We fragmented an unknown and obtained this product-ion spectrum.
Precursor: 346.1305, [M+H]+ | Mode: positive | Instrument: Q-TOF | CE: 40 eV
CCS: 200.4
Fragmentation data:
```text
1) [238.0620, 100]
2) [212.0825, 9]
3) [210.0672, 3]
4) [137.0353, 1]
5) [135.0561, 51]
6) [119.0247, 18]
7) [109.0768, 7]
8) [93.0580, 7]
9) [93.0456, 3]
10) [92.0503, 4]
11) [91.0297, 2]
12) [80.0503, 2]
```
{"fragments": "238.0620 C13H8N3O2+, 212.0825 C12H10N3O+, 135.0561 C7H7N2O+, 119.0247 C6H3N2O+, 109.0768 C6H9N2+, 93.0580 C6H7N+, 93.0456 C5H5N2+, 92.0503 C6H6N+", "formula": "C19H15N5O2", "smiles": "N#Cc1ccc(Oc2ccc(NC(=O)NCc3cccnc3)cn2)cc1"}
